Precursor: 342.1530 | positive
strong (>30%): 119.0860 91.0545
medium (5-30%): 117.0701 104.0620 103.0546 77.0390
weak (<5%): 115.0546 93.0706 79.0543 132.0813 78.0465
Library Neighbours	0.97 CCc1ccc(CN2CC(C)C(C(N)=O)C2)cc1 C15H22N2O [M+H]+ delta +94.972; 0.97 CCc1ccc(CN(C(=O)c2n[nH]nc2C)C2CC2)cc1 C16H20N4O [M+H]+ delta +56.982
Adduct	[M+H]+
Neutral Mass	341.1449
Formula	C20H23NO2S
Fragments	119.0860 C9H11+; 117.0701 C9H9+; 104.0620 C8H8+; 103.0546 C8H7+; 91.0545 C7H7+
Diagnostic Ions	91.0545 = benzyl/tropylium, 77.0390 = phenyl
Smiles	Cc1ccc(C)c(CS(=O)CC(=O)N2CCc3ccccc3C2)c1
Instrument	Bruker timsTOF Pro 2
Collision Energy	60 eV
Ccs	175.0
